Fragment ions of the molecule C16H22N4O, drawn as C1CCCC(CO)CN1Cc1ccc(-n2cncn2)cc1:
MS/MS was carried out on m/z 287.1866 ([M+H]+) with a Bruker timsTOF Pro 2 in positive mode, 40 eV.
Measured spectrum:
pic 77.0390 / 0.16 [C6H5+]; pic 78.0352 / 0.05; pic 104.0502 / 0.93 [C7H6N+]; pic 128.1075 / 0.05 [C7H14NO+]; pic 131.0609 / 0.65; pic 158.0719 / 1.00 [C9H8N3+]
Ion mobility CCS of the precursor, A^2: 238.0
